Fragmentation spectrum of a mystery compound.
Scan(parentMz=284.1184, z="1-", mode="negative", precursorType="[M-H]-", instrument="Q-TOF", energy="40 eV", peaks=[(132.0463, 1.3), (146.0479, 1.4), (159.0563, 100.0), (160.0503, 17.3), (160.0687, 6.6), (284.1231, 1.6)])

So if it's [M-H]-, the molecule itself is 284.1184 + 1.0073 = 285.1257 Da.
Of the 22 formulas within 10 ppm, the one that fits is C16H16FN3O (-7.2 ppm, RDBE 10).
Annotated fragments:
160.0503 C8H6N3O-, loss of C8H9F
159.0563 C9H7N2O-, loss of C7H8FN
Output: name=5-(1-{[(4-fluorophenyl)methyl]amino}ethyl)-2,3-dihydro-1H-1,3-benzodiazol-2-one; formula=C16H16FN3O; smiles=CC(NCc1ccc(F)cc1)c1ccc2[nH]c(=O)[nH]c2c1
